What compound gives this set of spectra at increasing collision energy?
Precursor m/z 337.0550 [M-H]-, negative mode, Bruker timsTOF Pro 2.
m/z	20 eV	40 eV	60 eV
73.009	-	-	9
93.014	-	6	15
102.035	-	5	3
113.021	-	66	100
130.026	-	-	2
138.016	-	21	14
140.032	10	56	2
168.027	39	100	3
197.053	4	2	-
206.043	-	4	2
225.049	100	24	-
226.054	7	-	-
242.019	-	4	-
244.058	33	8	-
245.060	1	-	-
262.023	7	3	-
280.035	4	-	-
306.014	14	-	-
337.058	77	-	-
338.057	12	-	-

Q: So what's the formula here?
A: C16H13ClF2N2O2
Q: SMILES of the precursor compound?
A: c1(Cl)ccccc1C(=O)NC(C(=O)NC)c1ccc(F)c(F)c1
